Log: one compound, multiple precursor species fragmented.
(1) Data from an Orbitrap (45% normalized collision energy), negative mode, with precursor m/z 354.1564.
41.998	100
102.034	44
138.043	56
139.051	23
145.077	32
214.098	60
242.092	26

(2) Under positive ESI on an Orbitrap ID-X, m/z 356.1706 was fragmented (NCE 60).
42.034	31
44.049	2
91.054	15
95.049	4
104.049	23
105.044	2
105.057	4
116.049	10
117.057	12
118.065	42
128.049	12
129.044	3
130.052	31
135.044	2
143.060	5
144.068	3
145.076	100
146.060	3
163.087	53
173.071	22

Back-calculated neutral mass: 355.1637 from 354.1564 as [M-H]-; 355.1633 from 356.1706 as [M+H]+.
{"formula": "C18H21N5O3", "fragments": "from the [M-H]- precursor, 214.098 C12H12N3O-; 145.077 C9H9N2-; 139.051 C6H7N2O2-; 102.034 C7H4N-; 41.998 CNO-", "smiles": "CN(C)c1cc(C#N)cc(C(=O)N2CCC3(CC2)NC(=O)N(C)C3=O)c1"}
